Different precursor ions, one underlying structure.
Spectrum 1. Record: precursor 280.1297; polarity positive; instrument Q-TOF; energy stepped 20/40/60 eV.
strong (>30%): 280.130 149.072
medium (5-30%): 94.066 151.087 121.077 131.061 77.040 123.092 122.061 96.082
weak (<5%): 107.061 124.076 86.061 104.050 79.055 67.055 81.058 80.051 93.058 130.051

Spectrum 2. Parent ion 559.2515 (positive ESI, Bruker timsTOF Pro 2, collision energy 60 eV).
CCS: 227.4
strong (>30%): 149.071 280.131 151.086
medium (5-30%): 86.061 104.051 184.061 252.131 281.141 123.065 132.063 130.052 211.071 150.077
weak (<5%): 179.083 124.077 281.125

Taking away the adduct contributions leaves 279.1224 from 280.1297 as [M+H]+, 279.1221 from 559.2515 as [2M+H]+.
{"formula": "C13H17N3O4", "fragments": "from the [2M+H]+ precursor, 280.131 C13H18N3O4+, 151.086 C8H11N2O+, 149.071 C8H9N2O+, 104.051 C7H6N+, 86.061 C4H8NO+", "smiles": "c1(C(=O)N2CCOC(C(=O)O)C2)cncnc1C(C)C"}
